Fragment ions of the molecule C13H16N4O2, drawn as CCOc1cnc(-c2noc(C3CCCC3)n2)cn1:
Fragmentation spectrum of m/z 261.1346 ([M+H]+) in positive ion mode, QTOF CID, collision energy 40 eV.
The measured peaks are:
- HIGH, over 30%: 69.0705 [C5H9+], 137.0464 [C5H5N4O+]
- MID, 5 to 30%: 109.0512, 165.0777 [C7H9N4O+]
- LOW, up to 5%: 67.0556 [C5H7+], 82.0406, 92.0249, 119.0354 [C5H3N4+], 95.0242 [C4H3N2O+]
